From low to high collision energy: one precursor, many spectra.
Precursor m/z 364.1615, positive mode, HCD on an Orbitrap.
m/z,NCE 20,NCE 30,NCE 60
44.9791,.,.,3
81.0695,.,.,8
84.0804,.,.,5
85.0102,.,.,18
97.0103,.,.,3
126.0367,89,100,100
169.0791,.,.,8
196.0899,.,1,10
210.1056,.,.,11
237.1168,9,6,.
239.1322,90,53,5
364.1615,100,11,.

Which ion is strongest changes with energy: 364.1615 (C17H26N5S2+) at the low end, 126.0367 (C6H8NS+) at the high end.
ADDUCT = [M+H]+
FORMULA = C17H25N5S2
SMILES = CSc1nc(C)c(C)c(N2CCN(Cc3sc(C)nc3C)CC2)n1
NAME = 4-{4-[(2,4-dimethyl-1,3-thiazol-5-yl)methyl]piperazin-1-yl}-5,6-dimethyl-2-(methylsulfanyl)pyrimidine
